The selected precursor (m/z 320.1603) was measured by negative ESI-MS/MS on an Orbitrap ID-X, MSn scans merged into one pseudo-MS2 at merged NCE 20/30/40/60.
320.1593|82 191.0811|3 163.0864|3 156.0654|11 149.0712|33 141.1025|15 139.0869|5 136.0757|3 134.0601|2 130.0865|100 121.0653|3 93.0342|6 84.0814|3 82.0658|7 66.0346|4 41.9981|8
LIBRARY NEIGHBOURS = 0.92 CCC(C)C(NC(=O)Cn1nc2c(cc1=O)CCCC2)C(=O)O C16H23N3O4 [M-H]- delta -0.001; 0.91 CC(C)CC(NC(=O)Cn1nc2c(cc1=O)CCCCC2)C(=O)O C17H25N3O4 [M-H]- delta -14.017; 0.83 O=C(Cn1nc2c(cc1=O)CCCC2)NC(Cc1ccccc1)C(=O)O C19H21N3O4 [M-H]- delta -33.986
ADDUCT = [M-H]-
NEUTRAL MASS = 321.1689
FORMULA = C16H23N3O4
FRAGMENTS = 156.0654 C7H10NO3-; 149.0712 C8H9N2O-; 130.0865 C6H12NO2-
SMILES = C(CC(C)C)(NC(=O)Cn1nc2c(cc1=O)CCCC2)C(=O)O
